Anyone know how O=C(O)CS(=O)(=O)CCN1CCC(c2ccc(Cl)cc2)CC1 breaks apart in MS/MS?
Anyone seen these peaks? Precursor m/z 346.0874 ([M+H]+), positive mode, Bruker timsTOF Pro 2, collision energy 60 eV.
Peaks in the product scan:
• 68.050 → 99 "C4H6N+"
• 70.065 → 94 "C4H8N+"
• 82.065 → 182 "C5H8N+"
• 83.073 → 97 "C5H9N+"
• 101.039 → 59 "C8H5+"
• 102.047 → 78 "C8H6+"
• 115.054 → 120 "C9H7+"
• 116.061 → 21 "C9H8+"
• 125.015 → 506 "C7H6Cl+"
• 127.054 → 36 "C10H7+"
• 128.063 → 121 "C10H8+"
• 129.070 → 516 "C10H9+"
• 130.078 → 538 "C10H10+"
• 137.015 → 1000 "C8H6Cl+"
• 143.085 → 21 "C11H11+"
• 151.032 → 45 "C9H8Cl+"
• 165.047 → 169 "C10H10Cl+"
• 192.059 → 26 "C11H11ClN+"
• 194.074 → 258 "C11H13ClN+"
• 208.088 → 71 "C12H15ClN+"
